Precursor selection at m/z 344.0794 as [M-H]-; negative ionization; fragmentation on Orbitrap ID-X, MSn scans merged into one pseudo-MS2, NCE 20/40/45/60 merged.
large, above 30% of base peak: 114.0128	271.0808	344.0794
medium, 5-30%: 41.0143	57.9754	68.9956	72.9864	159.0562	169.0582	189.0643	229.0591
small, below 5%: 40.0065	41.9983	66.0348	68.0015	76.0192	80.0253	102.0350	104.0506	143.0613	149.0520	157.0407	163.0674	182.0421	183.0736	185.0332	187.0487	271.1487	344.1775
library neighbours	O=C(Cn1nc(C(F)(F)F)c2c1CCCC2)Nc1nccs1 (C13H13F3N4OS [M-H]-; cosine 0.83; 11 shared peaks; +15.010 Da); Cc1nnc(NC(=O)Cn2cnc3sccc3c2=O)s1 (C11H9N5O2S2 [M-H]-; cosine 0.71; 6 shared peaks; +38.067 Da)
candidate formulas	C13H14F3N5OS (-1.3 ppm), C16H13F2N5S (+2.0 ppm), C11H21Cl2N3O5 (+2.5 ppm), C8H17F5N3O4P (-2.9 ppm), C12H12N9O2P (+4.4 ppm); 41 CHNOPSFCl formulas within 5 ppm
formula	C13H14F3N5OS
fragments	159.0562 C9H7N2O-; 114.0128 C3H4N3S-; 68.9956 CF3-
groups	amide, pyrazole, trifluoromethyl
smiles	Cc1nnc(NC(=O)Cn2nc(C(F)(F)F)c3c2CCCC3)s1
